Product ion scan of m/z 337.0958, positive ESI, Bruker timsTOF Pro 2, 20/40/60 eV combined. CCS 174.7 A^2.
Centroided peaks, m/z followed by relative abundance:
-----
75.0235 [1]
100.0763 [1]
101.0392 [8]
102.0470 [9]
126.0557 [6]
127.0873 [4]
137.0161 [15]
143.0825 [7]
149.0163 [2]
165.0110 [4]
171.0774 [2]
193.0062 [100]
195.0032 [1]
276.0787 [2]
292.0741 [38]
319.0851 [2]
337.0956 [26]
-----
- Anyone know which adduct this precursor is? [M+H]+
- Which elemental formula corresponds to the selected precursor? C16H18ClN2O4+
- Determine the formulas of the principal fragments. 292.0741 C15H15ClNO3+, 193.0062 C10H6ClO2+, 137.0161 C8H6Cl+, 102.0470 C8H6+, 101.0392 C8H5+
- Propose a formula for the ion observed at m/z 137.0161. C8H6Cl+
- Losses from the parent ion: CH3NO (formamide (or NH3 + CO)) to 292.0741
- What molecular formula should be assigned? C16H17ClN2O4
- Which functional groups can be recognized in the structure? amide; alcohol; benzene ring; piperidine; furan; aryl chloride
- Which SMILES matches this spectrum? Cc1c(C(=O)N2CCCC(O)(C(N)=O)C2)oc2c(Cl)cccc12
